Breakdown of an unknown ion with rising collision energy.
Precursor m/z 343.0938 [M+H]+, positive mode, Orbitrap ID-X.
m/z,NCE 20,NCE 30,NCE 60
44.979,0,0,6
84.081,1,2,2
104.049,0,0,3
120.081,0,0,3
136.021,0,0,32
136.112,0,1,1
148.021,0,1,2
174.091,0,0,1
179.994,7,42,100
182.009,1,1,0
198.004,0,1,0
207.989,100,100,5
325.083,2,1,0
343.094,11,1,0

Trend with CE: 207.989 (C9H6NOS2+) dominant early, 179.994 (C8H6NS2+) dominant late.
Q: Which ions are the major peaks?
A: 207.989 C9H6NOS2+; 179.994 C8H6NS2+; 136.021 C7H6NS+
Q: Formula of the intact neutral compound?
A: C18H18N2OS2
Q: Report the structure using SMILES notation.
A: s1c(SCC(=O)Nc2c(C)cccc2CC)nc2ccccc12
